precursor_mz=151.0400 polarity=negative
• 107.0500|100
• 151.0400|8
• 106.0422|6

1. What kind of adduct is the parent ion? [M-H]-
2. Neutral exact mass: 152.0473
3. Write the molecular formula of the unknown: C8H8O3
4. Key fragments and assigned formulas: 107.0500 C7H7O-, 106.0422 C7H6O-
5. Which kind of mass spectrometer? Orbitrap ID-X, MSn scans merged into one pseudo-MS2
6. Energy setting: merged NCE 15/20/40/60
